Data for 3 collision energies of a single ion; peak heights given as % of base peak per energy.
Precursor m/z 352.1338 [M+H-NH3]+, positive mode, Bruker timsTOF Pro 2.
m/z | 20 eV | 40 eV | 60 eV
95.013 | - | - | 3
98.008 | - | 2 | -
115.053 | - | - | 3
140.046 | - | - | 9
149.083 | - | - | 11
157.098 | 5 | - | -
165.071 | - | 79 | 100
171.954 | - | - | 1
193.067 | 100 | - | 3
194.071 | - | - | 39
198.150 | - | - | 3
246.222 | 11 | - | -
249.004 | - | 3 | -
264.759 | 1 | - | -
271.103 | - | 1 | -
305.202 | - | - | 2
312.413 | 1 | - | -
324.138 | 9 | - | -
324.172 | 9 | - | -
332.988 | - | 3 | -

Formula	C24H20N2O2
Smiles	NC(=O)C1Cc2ccccc2CN1C(=O)c1ccc2c(c1)-c1ccccc1C2
